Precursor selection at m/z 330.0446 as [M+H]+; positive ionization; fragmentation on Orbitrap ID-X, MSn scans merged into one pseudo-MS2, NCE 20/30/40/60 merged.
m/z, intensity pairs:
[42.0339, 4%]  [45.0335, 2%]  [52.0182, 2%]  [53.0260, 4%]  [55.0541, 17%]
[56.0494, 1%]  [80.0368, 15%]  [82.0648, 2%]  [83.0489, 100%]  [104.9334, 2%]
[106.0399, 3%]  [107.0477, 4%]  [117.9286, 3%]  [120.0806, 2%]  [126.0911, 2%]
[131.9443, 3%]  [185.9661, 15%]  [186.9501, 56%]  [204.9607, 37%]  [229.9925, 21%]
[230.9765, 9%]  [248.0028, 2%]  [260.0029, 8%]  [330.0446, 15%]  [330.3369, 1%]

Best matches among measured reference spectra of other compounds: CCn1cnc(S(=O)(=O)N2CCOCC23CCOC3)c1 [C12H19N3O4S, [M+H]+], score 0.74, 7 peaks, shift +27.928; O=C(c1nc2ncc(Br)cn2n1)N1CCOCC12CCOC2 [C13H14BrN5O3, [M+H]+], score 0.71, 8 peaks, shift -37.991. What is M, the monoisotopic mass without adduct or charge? 329.0375. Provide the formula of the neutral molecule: C12H16BrN3O3. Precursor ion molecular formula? C12H17BrN3O3+. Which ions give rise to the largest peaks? 229.9925 C7H9BrN3O+, 186.9501 C5H4BrN2O+, 83.0489 C5H7O+, 80.0368 C4H4N2+, 55.0541 C4H7+. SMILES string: O=C(c1nn(C)cc1Br)N1CCOC2(CCOC2)C1.
